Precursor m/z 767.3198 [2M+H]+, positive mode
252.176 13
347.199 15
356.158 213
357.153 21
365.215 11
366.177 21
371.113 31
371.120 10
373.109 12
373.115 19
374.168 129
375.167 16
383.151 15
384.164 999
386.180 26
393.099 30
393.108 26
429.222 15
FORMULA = C20H19F2N5O
PRECURSOR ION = C40H39F4N10O2+
INSTRUMENT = Bruker timsTOF Pro 2
COLLISION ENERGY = 20 eV
CCS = 270.7
